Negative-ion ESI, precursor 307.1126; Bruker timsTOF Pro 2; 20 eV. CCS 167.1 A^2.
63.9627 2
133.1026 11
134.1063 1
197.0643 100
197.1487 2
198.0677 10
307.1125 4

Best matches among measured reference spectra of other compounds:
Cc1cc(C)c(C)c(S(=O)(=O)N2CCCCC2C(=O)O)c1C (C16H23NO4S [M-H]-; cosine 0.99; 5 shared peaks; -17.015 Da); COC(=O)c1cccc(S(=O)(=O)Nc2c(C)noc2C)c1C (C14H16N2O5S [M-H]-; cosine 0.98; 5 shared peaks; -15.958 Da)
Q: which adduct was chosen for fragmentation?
[M-H]-
Possible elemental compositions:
C15H20N2O3S (+1.3 ppm), C11H19F2N4O2P (-4.8 ppm), C8H20F3N4O3P (-8.6 ppm); 42 CHNOPSFCl formulas within 10 ppm
Which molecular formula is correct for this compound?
C15H20N2O3S
Looking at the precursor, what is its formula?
C15H19N2O3S-
Interpreted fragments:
197.0643 C10H13O2S-, 133.1026 C10H13-
What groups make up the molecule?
sulfonamide; benzene ring
What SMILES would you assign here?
c1(NS(=O)(=O)c2c(C)c(C)cc(C)c2C)c(C)noc1C
